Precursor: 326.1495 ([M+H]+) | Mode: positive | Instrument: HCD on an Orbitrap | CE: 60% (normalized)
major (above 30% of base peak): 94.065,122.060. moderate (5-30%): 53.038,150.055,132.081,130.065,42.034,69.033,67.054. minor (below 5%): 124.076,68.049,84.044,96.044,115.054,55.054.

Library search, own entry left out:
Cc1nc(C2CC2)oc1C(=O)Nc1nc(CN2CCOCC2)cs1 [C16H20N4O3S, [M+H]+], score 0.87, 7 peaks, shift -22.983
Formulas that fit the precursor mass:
C15H23ClF3NO (+0.6 ppm), C18H19N3O3 (-1.3 ppm), C18H22ClF2N (+4.1 ppm); 20 CHNOPSFCl formulas within 5 ppm
Proposed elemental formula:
C18H19N3O3
Major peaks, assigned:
150.055 C8H8NO2+, 122.060 C7H8NO+, 94.065 C6H8N+
What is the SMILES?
Cc1nc(C2CC2)oc1C(=O)N1Cc2ccccc2CC1C(N)=O
